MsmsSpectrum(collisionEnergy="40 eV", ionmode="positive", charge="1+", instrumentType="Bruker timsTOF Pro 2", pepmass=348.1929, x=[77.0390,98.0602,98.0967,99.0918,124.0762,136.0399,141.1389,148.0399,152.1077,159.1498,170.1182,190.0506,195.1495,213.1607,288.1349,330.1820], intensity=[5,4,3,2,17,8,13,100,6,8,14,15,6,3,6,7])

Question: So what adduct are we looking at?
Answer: [M+H]+
Question: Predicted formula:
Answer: C18H25N3O4
Question: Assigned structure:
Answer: C(C)C(O)CN1CCN(C(=O)CCn2c(=O)oc3ccccc32)CC1
